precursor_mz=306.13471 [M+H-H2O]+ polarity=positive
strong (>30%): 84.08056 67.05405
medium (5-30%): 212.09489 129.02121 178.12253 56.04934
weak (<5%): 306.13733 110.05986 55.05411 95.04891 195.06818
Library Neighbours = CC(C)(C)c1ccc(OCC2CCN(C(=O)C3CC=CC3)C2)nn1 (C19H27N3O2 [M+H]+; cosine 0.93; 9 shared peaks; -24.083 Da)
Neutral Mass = 323.1382
Formula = C17H17N5O2
Precursor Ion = C17H16N5O+
Fragments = 129.02121 C8H3NO+, 110.05986 C6H8NO+
Smiles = Cc1cn[nH]c1NC(=O)Nc1ccc(Cn2ccccc2=O)cc1
Instrument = Orbitrap ID-X
Collision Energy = 30% (normalized)
